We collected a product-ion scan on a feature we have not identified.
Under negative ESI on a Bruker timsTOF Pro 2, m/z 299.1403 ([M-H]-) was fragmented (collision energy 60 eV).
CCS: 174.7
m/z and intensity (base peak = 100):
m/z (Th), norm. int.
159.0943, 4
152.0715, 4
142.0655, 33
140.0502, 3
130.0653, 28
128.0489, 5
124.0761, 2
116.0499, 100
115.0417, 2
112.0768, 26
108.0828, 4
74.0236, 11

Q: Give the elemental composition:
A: C17H20N2O3
Q: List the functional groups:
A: carboxylic acid, amide, benzene ring, indole
Q: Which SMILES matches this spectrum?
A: O=C(NC(Cc1c[nH]c2ccccc12)C(=O)O)C1CCCC1
